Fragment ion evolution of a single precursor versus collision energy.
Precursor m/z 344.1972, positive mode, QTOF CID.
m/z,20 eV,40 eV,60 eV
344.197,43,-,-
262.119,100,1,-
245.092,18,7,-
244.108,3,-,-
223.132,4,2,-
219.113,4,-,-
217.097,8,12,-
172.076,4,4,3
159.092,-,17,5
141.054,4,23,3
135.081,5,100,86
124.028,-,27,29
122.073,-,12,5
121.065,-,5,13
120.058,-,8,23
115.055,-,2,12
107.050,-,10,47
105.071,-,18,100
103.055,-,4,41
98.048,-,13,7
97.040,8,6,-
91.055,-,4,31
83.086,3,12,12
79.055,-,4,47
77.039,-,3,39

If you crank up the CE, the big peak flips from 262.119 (C13H16N3O3+) to 105.071 (C8H9+).
Q: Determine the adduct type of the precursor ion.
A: [M+H]+
Q: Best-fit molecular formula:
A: C19H25N3O3
Q: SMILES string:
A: CCc1ccccc1OCc1nc(CC(=O)NC2CCCCC2)no1
